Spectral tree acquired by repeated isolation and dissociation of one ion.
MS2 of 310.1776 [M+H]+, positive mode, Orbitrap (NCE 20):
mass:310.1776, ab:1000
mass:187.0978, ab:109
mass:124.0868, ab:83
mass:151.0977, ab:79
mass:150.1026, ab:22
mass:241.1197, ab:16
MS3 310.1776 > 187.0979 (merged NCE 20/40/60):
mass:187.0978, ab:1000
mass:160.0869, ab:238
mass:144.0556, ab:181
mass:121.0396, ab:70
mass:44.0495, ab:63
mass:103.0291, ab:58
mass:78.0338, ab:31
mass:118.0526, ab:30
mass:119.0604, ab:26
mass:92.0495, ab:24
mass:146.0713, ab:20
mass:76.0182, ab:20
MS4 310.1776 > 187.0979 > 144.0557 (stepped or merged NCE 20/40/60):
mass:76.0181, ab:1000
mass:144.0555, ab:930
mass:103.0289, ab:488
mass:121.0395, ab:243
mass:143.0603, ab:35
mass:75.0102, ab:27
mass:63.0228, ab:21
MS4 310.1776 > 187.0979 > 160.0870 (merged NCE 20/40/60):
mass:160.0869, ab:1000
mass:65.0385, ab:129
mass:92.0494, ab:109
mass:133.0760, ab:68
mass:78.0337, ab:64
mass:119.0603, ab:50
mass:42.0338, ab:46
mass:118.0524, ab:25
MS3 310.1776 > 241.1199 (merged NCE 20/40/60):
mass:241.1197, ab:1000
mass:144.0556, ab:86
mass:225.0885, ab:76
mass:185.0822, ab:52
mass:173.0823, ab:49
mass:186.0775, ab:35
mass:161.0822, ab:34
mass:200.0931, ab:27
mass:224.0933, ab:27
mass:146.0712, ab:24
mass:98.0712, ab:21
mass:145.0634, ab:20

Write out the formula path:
C16H20N7+ -(C6H9N3)-> C10H11N4+ -(C2H5N)-> C8H6N3+
C16H20N7+ -(C6H9N3)-> C10H11N4+ -(CHN)-> C9H10N3+
Which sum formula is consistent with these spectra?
C16H19N7
What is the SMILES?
Cc1nc(N2CCN(c3nccn3C)CC2)c2ccncc2n1
